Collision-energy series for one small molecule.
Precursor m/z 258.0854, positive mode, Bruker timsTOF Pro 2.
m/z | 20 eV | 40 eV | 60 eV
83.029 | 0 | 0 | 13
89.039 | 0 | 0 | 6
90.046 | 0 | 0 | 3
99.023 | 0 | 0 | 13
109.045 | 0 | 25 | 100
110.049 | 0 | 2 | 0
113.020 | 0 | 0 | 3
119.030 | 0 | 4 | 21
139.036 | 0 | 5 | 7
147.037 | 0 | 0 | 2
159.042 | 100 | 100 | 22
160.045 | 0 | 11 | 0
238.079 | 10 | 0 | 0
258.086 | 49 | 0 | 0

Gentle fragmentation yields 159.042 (C8H6F3+) as the main ion, while stronger fragmentation makes 109.045 (C7H6F+) the main ion.
ADDUCT	[M+H]+
FRAGMENTS	238.079 C11H10F2N3O+, 159.042 C8H6F3+, 109.045 C7H6F+
FORMULA	C11H10F3N3O
SMILES	Cc1noc(NCc2cccc(C(F)(F)F)c2)n1
NAME	3-methyl-N-{[3-(trifluoromethyl)phenyl]methyl}-1,2,4-oxadiazol-5-amine
